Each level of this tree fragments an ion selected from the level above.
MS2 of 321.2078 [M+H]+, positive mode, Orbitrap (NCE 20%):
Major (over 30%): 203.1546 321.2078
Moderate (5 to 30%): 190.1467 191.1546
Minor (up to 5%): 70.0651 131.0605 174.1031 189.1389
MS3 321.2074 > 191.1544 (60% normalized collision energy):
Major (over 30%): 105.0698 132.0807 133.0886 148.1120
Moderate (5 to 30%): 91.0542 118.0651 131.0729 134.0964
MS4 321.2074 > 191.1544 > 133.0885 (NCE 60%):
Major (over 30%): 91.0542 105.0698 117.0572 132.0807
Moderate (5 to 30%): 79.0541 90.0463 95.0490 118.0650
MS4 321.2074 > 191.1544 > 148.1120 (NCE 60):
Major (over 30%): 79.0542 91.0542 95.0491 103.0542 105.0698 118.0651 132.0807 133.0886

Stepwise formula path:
C20H25N4+ -(C8H6N2)-> C12H19N2+ -(C3H8N)-> C9H11N+
C20H25N4+ -(C8H6N2)-> C12H19N2+ -(C2H5N)-> C10H14N+
- Elemental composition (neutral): C20H24N4
- Inferred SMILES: Cc1ccc(N2CCN(Cc3nc4ccccc4[nH]3)CC2)cc1C
